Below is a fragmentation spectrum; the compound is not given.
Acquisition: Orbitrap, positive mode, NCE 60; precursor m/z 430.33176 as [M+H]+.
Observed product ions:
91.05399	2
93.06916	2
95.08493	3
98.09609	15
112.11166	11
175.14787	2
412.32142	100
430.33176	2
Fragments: 412.32142 C27H42NO2+; 112.11166 C7H14N+; 98.09609 C6H12N+
Neutral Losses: H2O (water) to 412.32142
Formula: C27H43NO3
Groups: ketone; alcohol; tertiary amine; piperidine
Smiles: CC1CCC2N(C1)CC1C3CC4C(CC(=O)C5CC(O)CCC54C)C3CCC1C2(C)O
